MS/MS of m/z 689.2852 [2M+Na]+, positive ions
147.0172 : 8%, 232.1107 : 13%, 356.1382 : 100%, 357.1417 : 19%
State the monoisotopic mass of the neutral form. 333.1477. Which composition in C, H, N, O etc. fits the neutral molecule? C20H19N3O2. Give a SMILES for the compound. c1cccc2c1C(c1ccccc1)CN(C(=O)Nc1cc(C)on1)C2. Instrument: Bruker timsTOF Pro 2. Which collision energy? 60 eV. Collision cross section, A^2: 257.1.
